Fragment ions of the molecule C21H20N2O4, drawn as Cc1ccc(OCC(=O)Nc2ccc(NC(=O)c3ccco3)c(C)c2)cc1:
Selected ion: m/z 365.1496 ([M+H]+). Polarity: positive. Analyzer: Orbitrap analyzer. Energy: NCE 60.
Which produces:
intense [> 30 %]: 91.0537 / 93.0694 / 95.0122 / 121.0642 / 146.0593 / 161.0704 / 163.0860
moderate [5–30 %]: 109.0643 / 119.0598 / 121.0754 / 133.0753 / 257.0918
